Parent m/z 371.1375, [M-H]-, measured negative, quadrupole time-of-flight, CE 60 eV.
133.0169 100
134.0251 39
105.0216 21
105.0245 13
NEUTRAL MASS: 372.1434
FORMULA: C18H20N4O5
FRAGMENTS: 134.0251 C7H4NO2-
SMILES: CCOc1cc(C#N)ccc1OCC(=O)N(C)CC(=O)Nc1cc(C)on1
